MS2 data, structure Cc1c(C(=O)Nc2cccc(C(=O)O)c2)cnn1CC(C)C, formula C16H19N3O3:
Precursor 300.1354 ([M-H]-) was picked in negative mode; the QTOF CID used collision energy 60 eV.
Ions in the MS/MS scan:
m/e,RelativeIntensity
92.050,100.0
81.044,22.5
183.055,12.2
Ion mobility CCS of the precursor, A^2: 198.5
